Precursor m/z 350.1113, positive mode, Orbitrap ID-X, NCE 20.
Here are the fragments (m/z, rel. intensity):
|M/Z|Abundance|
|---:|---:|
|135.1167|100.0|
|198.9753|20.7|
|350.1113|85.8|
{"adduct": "[M+H]+", "formula": "C18H24BrNO", "smiles": "COc1ccc(Br)cc1CNC12CC3CC(CC(C3)C1)C2", "name": "ABMA"}
